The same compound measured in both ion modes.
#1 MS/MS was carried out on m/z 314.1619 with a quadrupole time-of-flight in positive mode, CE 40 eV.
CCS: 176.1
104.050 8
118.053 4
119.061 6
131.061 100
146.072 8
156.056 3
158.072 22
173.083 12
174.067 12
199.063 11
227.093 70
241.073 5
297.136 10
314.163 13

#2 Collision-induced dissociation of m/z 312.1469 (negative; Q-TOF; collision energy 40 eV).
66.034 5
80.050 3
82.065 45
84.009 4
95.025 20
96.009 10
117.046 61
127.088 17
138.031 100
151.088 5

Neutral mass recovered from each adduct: 313.1546 from 314.1619 as [M+H]+, 313.1542 from 312.1469 as [M-H]-.
1. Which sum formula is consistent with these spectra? C16H19N5O2
2. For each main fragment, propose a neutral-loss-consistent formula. from the [M+H]+ precursor, 297.136 C16H17N4O2+; 227.093 C12H11N4O+; 199.063 C10H7N4O+; 173.083 C9H9N4+; 131.061 C8H7N2+
3. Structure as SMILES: CC(C)CC(C(N)=O)c1nc(Cn2cnc3ccccc32)no1
